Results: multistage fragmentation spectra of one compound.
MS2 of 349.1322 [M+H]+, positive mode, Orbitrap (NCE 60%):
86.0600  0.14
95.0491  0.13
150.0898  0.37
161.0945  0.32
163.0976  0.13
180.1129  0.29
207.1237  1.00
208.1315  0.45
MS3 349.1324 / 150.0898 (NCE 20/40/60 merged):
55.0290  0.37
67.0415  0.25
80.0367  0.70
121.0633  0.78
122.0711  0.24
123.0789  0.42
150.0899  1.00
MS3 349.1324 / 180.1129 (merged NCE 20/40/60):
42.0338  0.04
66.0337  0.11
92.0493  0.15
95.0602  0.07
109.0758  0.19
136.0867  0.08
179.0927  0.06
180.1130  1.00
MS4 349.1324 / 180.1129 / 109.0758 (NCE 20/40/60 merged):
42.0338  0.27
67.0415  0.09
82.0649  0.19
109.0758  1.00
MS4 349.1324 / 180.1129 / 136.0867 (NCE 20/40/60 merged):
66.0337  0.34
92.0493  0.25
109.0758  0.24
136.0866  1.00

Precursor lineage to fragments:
C16H21N4O3S+, minus C9H11O3S gives C7H10N4+
C16H21N4O3S+, minus C7H7NO2S gives C9H14N3O+, minus C3H5NO gives C6H9N2+
C16H21N4O3S+, minus C7H7NO2S gives C9H14N3O+, minus C2H4O gives C7H10N3+
1. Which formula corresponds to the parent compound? C16H20N4O3S
2. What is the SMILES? Cc1cc(N2CCOCC2)nc(CNS(=O)(=O)c2ccccc2)n1
